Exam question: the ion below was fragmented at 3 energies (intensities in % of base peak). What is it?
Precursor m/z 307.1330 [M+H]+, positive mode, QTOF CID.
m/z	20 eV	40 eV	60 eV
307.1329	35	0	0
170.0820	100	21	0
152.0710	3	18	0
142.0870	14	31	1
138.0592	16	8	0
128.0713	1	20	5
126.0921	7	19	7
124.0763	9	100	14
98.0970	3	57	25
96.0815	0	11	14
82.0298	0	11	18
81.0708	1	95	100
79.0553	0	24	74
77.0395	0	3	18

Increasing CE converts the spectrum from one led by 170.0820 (C8H12NO3+) to one led by 81.0708 (C6H9+).
FORMULA: C12H22N2O5S
NAME: 1-[(2-methanesulfonylpropyl)carbamoyl]-3-methylpiperidine-4-carboxylic acid
SMILES: C1(C)CN(C(=O)NCC(C)S(C)(=O)=O)CCC1C(=O)O
